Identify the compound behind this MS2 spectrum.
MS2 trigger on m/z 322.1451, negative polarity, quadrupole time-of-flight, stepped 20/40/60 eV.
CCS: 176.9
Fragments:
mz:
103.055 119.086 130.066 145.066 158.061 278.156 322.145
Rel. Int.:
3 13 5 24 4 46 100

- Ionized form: [M-H]-
- Calc. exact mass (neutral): 323.1521
- Formula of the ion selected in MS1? C20H20NO3-
- What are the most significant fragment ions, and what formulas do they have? 278.156 C19H20NO-; 158.061 C10H8NO-; 145.066 C10H9O-; 130.066 C9H8N-; 119.086 C9H11-
- Can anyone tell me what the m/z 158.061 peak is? C10H8NO-
- What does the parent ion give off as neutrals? CO2 (carbon dioxide) to 278.156
- Provide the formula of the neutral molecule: C20H21NO3
- double_bond_equivalents: 11
- Present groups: carboxylic acid; amide; benzene ring
- Output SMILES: Cc1ccc(CC(=O)N2CCc3cccc(C(=O)O)c3C2)cc1C
- Library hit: 2-[2-(3,4-dimethylphenyl)acetyl]-1,2,3,4-tetrahydroisoquinoline-8-carboxylic acid
